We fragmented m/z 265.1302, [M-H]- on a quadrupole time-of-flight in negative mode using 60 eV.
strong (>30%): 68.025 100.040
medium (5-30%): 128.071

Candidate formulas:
C12H18N4O3 (-1.6 ppm), C11H22O7 (+3.5 ppm), C12H21ClF2N2 (+5.0 ppm); 12 CHNOPSFCl formulas within 10 ppm
Assigned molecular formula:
C12H18N4O3
Composition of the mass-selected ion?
C12H17N4O3-
Fragmentation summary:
128.071 C6H10NO2-, 100.040 C4H6NO2-, 68.025 C2H2N3-
Which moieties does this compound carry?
carboxylic acid, amide
Write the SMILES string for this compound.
O=C(O)CN(C(=O)CCCn1cncn1)C1CCC1
